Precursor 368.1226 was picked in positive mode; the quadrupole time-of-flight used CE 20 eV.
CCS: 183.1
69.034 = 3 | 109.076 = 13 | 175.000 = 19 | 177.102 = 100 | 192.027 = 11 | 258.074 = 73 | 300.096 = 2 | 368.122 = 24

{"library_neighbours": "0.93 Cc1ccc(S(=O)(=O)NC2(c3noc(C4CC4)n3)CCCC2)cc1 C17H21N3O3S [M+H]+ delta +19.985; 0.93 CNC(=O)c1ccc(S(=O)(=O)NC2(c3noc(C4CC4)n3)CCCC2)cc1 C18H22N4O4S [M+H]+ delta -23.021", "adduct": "[M+H]+", "formula": "C17H16F3N3O3", "fragments": "258.074 C12H11F3NO2+, 192.027 C7H5F3NO2+, 177.102 C10H13N2O+, 175.000 C7H2F3O2+, 109.076 C6H9N2+", "smiles": "O=C(NC1(c2noc(C3CC3)n2)CCCC1)c1cc(F)c(F)c(O)c1F"}
